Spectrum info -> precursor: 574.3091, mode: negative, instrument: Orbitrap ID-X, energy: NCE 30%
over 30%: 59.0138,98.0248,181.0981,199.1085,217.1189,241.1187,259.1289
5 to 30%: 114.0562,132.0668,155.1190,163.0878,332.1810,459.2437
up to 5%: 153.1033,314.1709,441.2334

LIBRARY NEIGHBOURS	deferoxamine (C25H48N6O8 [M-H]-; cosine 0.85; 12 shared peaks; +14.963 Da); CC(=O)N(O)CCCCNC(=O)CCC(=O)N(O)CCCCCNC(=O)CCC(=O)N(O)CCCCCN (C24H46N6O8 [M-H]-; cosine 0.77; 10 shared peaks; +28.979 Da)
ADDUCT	[M-H]-
NEUTRAL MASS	575.3166
FORMULA	C25H45N5O10
DIAGNOSTIC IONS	59.0138 = acetate or sugar cross-ring ion
CLASS	Lipids and lipid-like molecules > Fatty Acyls > Fatty amides
NAME	MFO-1
SMILES	CC(=O)N(O)CCCCCNC(=O)CCC(=O)N(O)CCCCCNC(=O)CCC(=O)N(O)CCCCC(=O)O
